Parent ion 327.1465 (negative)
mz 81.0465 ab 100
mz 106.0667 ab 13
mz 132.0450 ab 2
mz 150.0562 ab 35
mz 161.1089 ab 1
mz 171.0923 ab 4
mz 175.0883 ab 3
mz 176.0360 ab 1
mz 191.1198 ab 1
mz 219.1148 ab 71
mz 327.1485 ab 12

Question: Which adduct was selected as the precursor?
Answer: [M-H]-
Question: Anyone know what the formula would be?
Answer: C17H20N4O3
Question: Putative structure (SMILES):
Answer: Cc1nc(C(=O)Nc2ccc(C)c(C(=O)N3CCOCC3)c2)c[nH]1
Question: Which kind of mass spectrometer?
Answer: Bruker timsTOF Pro 2
Question: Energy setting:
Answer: 40 eV
Question: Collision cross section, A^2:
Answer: 186.0
